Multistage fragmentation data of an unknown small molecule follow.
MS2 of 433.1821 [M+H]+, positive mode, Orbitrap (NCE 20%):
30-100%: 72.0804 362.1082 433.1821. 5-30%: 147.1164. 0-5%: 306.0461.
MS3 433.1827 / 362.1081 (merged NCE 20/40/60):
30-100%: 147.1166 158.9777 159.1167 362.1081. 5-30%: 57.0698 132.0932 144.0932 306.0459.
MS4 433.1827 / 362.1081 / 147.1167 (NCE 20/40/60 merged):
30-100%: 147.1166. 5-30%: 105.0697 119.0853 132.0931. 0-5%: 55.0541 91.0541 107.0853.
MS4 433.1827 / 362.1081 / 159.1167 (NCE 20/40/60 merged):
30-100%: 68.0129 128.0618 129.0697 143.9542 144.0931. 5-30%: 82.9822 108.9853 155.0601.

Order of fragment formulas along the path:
C22H30ClN4OS+, minus C4H9N gives C18H21ClN3OS+, minus C7H6ClN3OS gives C11H15+
C22H30ClN4OS+, minus C4H9N gives C18H21ClN3OS+, minus C6H6ClN3OS gives C12H15+
FORMULA	C22H29ClN4OS
SMILES	C1CCCN1C(CNC(=O)c1nc(SC)ncc1Cl)c1ccc(C(C)(C)C)cc1
